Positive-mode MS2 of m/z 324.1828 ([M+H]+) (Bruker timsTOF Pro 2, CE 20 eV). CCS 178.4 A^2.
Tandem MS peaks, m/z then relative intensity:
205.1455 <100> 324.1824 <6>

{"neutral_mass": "323.1746", "precursor_ion": "C18H22N5O+", "fragments": "205.1455 C11H17N4+", "formula": "C18H21N5O", "rdbe": "11", "groups": "tertiary amine; benzene ring; piperazine", "smiles": "Cc1nccnc1N1CCN(C(C)c2nc3ccccc3o2)CC1"}
